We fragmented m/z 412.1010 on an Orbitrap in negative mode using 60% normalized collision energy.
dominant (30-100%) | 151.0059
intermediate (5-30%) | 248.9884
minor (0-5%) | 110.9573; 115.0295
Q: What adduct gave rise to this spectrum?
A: [M-H]-
Q: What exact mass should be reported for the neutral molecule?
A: 413.1077
Q: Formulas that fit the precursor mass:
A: C13H26ClF2NO7S (-0.9 ppm), C20H20ClN5OS (+1.4 ppm), C12H18F3N7O4S (-2.5 ppm), C16H19N3O10 (+3.0 ppm), C16H19F4NO7 (-3.6 ppm); 93 CHNOPSFCl formulas within 5 ppm
Q: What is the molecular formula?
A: C20H20ClN5OS
Q: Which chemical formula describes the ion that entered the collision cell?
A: C20H19ClN5OS-
Q: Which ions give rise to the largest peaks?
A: 248.9884 C11H6ClN2OS-; 115.0295 C7H3N2-
Q: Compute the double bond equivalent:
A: 13
Q: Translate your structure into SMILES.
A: Clc1cccc(Nc2nc(CC(=O)N3CCN(c4ccccn4)CC3)cs2)c1
